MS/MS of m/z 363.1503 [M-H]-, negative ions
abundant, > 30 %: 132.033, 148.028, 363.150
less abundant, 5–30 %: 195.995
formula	C17H24N4O3S
smiles	O=c1[nH]c2ccc(S(=O)(=O)N3CCN(C4CCCCC4)CC3)cc2[nH]1
name	5-[(4-cyclohexylpiperazin-1-yl)sulfonyl]-2,3-dihydro-1H-1,3-benzodiazol-2-one
instrument	Bruker timsTOF Pro 2
collision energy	40 eV
ccs	190.4
